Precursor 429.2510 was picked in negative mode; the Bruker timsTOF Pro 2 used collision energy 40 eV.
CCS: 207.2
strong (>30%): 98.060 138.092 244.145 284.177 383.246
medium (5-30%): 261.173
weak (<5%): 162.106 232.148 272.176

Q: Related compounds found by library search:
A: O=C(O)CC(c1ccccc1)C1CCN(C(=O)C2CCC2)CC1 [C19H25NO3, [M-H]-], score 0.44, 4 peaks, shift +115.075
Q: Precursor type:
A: [M+HCOO]-
Q: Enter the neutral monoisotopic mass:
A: 384.2525
Q: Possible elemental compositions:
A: C22H32N4O2 (+0.7 ppm), C17H33ClN8 (+2.9 ppm), C14H37ClN8S (-5.8 ppm), C16H37ClN4O4 (+6.4 ppm), C22H37FO2S (+7.7 ppm); 38 CHNOPSFCl formulas within 10 ppm
Q: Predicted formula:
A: C22H32N4O2
Q: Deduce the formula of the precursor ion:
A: C23H33N4O4-
Q: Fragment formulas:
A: 383.246 C22H31N4O2-; 284.177 C17H22N3O-; 244.145 C14H18N3O-; 138.092 C8H12NO-; 98.060 C5H8NO-
Q: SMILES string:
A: Cn1cncc1C1CN(C(=O)C(C2CC2)C2CC2)CC1CNC(=O)C1(C)CC1
